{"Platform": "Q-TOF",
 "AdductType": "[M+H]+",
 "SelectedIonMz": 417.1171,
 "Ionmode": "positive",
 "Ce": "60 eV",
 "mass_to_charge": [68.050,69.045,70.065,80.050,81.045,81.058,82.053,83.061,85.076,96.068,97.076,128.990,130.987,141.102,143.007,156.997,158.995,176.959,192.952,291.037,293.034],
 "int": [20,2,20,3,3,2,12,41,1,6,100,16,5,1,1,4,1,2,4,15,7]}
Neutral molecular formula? C17H22ClFN4O3S. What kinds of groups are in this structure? tertiary amine; sulfonamide; benzene ring; piperazine; aryl fluoride; aryl chloride. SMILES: N1(S(=O)(=O)c2ccc(F)c(Cl)c2)CCN(Cc2noc(C(C)(C)C)n2)CC1.
